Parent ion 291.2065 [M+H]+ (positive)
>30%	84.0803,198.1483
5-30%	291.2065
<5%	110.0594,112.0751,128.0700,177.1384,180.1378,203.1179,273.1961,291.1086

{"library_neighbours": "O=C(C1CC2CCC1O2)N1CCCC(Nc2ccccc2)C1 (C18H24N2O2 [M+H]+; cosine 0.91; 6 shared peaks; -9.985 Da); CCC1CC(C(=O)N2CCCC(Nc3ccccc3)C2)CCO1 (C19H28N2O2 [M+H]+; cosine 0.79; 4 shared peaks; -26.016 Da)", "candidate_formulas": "C17H26N2O2 (-0.7 ppm), C10H26N8S (-3.1 ppm), C14H27FN2O3 (-4.6 ppm); 5 CHNOPSFCl formulas within 5 ppm", "formula": "C17H26N2O2", "fragments": "198.1483 C11H20NO2+, 180.1378 C11H18NO+, 112.0751 C6H10NO+, 84.0803 C5H10N+", "smiles": "CCC(C)C(O)C(=O)N1CCCC(Nc2ccccc2)C1", "instrument": "Orbitrap ID-X", "collision_energy": "NCE 20"}
